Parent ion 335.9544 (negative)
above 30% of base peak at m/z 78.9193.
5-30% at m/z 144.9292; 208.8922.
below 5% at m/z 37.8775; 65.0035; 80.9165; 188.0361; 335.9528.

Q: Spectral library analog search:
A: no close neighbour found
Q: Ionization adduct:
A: [M-H]-
Q: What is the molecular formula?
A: C10H12BrNO5S
Q: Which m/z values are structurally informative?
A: 78.9193 = bromide
Q: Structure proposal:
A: CC1(C(=O)O)CCCN1S(=O)(=O)c1ccc(Br)o1
Q: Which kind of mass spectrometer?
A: Bruker timsTOF Pro 2
Q: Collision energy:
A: 40 eV
Q: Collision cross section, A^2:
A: 225.7
